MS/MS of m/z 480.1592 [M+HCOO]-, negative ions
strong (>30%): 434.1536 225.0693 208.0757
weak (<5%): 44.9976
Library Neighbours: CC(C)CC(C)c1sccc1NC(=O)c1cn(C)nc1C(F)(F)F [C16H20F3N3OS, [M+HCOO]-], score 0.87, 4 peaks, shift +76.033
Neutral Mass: 435.1617
Formula: C24H25N3O3S
Precursor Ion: C25H26N3O5S-
Fragments: 434.1536 C24H24N3O3S-, 225.0693 C10H13N2O2S-
Rdbe: 14
Smiles: c1ccc(C(NC(=O)Nc2cc(N3CCCS3(=O)=O)ccc2C)c2ccccc2)cc1
Instrument: Orbitrap ID-X
Collision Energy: NCE 15
